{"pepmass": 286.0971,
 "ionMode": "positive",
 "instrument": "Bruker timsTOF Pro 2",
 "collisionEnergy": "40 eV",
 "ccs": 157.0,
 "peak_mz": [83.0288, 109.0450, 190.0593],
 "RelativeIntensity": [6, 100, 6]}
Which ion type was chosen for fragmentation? [M+H]+. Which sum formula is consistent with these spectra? C13H11F4N3. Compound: N-[(2-fluorophenyl)methyl]-4-methyl-6-(trifluoromethyl)pyrimidin-2-amine. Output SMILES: Cc1cc(C(F)(F)F)nc(NCc2ccccc2F)n1.
